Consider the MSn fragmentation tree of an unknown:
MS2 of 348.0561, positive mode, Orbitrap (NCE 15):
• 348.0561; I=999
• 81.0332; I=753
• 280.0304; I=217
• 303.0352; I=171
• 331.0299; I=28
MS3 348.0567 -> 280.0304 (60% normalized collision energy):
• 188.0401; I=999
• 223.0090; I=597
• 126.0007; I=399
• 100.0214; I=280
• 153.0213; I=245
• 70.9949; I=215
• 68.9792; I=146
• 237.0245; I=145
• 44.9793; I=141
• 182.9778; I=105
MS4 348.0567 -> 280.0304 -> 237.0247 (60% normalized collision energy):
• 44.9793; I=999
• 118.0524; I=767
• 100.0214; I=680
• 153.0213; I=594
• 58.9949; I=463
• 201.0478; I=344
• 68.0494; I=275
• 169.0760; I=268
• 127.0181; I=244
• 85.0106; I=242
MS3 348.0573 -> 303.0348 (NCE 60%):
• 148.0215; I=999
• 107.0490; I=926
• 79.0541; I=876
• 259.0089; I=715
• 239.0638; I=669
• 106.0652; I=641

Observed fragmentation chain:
C16H15ClN3O2S+ -(C4H4O)-> C12H11ClN3OS+ -(CHNO)-> C11H10ClN2S+
C16H15ClN3O2S+ -(CH3NO)-> C15H12ClN2OS+
Name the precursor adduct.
[M+H]+
What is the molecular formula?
C16H14ClN3O2S
Elucidated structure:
O=C(Cc1csc(Nc2cccc(Cl)c2)n1)NCc1ccco1
